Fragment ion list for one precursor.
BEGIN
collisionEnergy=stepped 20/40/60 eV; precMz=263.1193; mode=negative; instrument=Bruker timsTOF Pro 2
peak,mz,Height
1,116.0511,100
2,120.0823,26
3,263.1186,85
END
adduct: [M-H]-
formula: C17H16N2O
smiles: Cc1cccc(C)c1NC(=O)c1c[nH]c2ccccc12
